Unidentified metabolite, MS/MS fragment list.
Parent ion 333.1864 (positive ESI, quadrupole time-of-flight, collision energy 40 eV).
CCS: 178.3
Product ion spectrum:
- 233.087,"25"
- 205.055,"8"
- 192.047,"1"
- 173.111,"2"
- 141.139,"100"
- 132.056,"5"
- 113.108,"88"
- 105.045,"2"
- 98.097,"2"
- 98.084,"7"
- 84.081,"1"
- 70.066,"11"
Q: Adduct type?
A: [M+H]+
Q: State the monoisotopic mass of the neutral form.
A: 332.1783
Q: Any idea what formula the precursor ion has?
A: C16H25N6S+
Q: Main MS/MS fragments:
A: 233.087 C11H13N4S+, 141.139 C8H17N2+, 113.108 C6H13N2+
Q: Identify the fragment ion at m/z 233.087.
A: C11H13N4S+
Q: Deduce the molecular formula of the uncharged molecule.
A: C16H24N6S
Q: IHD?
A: 8
Q: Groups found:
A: tertiary amine, thioether, pyridine, piperazine
Q: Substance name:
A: 1-methyl-4-(3-{[4-methyl-5-(pyridin-2-yl)-4H-1,2,4-triazol-3-yl]sulfanyl}propyl)piperazine
Q: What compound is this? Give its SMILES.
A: CN1CCN(CCCSc2nnc(-c3ccccn3)n2C)CC1
